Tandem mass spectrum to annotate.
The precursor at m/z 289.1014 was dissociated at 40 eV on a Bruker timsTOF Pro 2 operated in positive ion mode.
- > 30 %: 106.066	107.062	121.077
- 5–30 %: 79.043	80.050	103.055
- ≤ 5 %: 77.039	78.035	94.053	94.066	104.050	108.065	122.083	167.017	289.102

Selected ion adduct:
[M+H]+
Q: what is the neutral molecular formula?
C15H16N2O2S
Give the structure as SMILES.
C=Cc1ccc(S(=O)(=O)NC(C)c2cccnc2)cc1
